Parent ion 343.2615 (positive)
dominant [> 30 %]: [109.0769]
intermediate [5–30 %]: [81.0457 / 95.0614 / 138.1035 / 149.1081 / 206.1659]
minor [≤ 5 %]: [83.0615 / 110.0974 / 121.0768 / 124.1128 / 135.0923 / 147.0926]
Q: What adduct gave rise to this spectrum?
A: [M+H]+
Q: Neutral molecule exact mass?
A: 342.2532
Q: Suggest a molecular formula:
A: C19H30N6
Q: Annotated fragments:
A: 149.1081 C9H13N2+, 109.0769 C6H9N2+, 81.0457 C4H5N2+
Q: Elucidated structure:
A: CCn1cc(CNCC2CCCN(C3CC3)C2c2ccnn2C)cn1
Q: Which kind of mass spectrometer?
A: Bruker timsTOF Pro 2
Q: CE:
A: 40 eV
Q: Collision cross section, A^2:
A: 184.5
